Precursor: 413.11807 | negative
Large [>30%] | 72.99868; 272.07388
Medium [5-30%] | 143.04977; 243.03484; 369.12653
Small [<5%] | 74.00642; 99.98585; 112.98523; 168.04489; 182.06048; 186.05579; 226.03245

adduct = [M-H]-
candidate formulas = C21H22N2O5S (+1.0 ppm), C13H17F2N10O2P (+2.9 ppm), C18H29ClF2O2S2 (-2.9 ppm), C20H27ClO5S (-3.4 ppm); 102 CHNOPSFCl formulas within 5 ppm
formula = C21H22N2O5S
fragments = 369.12653 C20H21N2O3S-, 272.07388 C15H14NO2S-, 72.99868 C2H3NS-
neutral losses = CO2 (carbon dioxide) to 369.12653
class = Organic acids and derivatives > Carboxylic acids and derivatives > Amino acids, peptides, and analogues
name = nafcillin
smiles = CCOc1ccc2ccccc2c1C(=O)NC1C(=O)N2C1SC(C)(C)C2C(=O)O
instrument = Orbitrap ID-X
collision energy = stepped or merged NCE 15/20/60
